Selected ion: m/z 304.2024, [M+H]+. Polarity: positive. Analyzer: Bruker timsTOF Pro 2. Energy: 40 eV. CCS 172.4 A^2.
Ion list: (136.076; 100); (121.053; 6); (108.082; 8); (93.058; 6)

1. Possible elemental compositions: C17H25N3O2 (+1.5 ppm), C14H26FN3O3 (-2.3 ppm), C12H25F4N3O (+5.8 ppm), C10H22FN9O (+6.6 ppm), C15H24F3N3 (+9.5 ppm); 10 CHNOPSFCl formulas within 10 ppm
2. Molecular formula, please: C17H25N3O2
3. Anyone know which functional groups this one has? amide, lactam, piperidine
4. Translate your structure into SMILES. CCc1c(C(=O)N2CCC(N3CCCC3=O)CC2)ccn1C
